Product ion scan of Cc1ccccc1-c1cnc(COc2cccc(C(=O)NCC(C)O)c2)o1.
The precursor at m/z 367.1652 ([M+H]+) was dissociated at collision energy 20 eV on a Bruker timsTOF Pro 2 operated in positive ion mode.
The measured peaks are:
MZ | Relative intensity | Ion
117.071 | 68 | 
172.076 | 408 | C11H10NO+
292.097 | 1000 | C18H14NO3+
310.108 | 264 | 
349.156 | 189 | C21H21N2O3+
367.166 | 332 | C21H23N2O4+
